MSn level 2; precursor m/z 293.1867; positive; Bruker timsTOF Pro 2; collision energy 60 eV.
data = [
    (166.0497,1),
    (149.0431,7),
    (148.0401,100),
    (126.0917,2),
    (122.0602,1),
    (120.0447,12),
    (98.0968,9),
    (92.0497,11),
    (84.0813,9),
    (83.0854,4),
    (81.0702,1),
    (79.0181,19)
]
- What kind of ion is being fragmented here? [M+H]+
- Proposed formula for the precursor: C16H25N2O3+
- Precursor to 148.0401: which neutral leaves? C8H19NO
- MolecularFormula: C16H24N2O3
- What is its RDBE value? 6
- So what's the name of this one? ethyl 3,5-dimethyl-4-(3-methylpiperidine-1-carbonyl)-1H-pyrrole-2-carboxylate
- Any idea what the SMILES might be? CCOC(=O)c1[nH]c(C)c(C(=O)N2CCCC(C)C2)c1C
